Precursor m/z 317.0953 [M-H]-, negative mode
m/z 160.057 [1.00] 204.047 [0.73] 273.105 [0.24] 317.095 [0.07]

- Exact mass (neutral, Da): 318.1016
- Formula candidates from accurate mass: C11H19ClN6OS (-1.2 ppm), C19H14F4 (-1.8 ppm), C16H15FN2O4 (+3.1 ppm); 69 CHNOPSFCl formulas within 10 ppm
- What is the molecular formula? C16H15FN2O4
- Groups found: carboxylic acid, amide, benzene ring, pyridine, morpholine, aryl fluoride
- Write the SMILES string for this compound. Cc1nc2cc(F)ccc2cc1C(=O)N1CCOCC1C(=O)O
- Identity: 4-(7-fluoro-2-methylquinoline-3-carbonyl)morpholine-3-carboxylic acid
- MS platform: Bruker timsTOF Pro 2
- CE: 20/40/60 eV combined
- CCS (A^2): 173.1
